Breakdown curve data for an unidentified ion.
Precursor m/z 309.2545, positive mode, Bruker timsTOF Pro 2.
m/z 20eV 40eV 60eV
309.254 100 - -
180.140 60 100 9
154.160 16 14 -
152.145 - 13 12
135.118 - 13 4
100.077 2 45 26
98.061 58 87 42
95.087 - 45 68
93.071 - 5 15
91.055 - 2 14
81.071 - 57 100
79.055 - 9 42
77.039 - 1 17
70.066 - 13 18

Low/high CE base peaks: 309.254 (C18H33N2O2+) / 81.071 (C6H9+).
Adduct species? [M+H]+. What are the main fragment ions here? 180.140 C11H18NO+; 154.160 C10H20N+; 152.145 C10H18N+; 135.118 C10H15+; 100.077 C5H10NO+; 98.061 C5H8NO+; 95.087 C7H11+; 93.071 C7H9+. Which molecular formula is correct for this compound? C18H32N2O2. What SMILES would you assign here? O=C(NCCC1CCCOC1)N1CCCC1CC1CCCC1. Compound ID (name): 2-(cyclopentylmethyl)-N-[2-(oxan-3-yl)ethyl]pyrrolidine-1-carboxamide.
